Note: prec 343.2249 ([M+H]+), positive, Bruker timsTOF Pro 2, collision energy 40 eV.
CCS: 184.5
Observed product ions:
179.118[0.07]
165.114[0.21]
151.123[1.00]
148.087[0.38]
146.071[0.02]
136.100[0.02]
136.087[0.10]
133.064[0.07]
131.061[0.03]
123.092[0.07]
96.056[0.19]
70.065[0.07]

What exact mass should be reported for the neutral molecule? 342.2168
The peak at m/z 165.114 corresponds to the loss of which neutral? C10H14N2O
What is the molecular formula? C18H26N6O
Deduced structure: CCc1nn(C)c(CC)c1CC(=O)N1CCCC1c1ccc(N)nn1
